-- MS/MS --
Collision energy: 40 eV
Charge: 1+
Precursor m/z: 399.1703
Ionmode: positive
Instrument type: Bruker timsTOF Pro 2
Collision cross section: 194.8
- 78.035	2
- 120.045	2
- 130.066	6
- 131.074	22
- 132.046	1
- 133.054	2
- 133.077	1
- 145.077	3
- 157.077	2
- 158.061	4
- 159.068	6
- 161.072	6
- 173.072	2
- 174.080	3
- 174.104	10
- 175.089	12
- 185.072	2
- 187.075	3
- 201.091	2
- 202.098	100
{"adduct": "[M+H]+", "neutral_mass": "398.1622", "formula": "C20H23ClN6O", "rdbe": "12", "smiles": "Cc1nn(C)c(Oc2cccnc2)c1CN1CCN(c2ccncc2Cl)CC1"}
